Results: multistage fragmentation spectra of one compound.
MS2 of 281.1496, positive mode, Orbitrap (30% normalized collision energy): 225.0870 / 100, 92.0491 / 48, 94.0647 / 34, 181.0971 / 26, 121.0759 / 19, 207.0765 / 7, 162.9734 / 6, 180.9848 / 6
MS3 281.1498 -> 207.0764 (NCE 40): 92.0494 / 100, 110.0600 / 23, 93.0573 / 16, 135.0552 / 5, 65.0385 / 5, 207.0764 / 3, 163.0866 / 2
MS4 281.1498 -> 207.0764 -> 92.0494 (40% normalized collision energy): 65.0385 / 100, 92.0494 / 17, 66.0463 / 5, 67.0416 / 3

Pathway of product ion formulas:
C14H21N2O4+ -(C4H10O)-> C10H11N2O3+ -(C4H5NO3)-> C6H6N+
Fragmented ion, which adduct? [M+H]+. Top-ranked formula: C14H20N2O4. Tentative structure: O(C(=O)N(CCC(=O)O)Cc1cccnc1)C(C)(C)C.
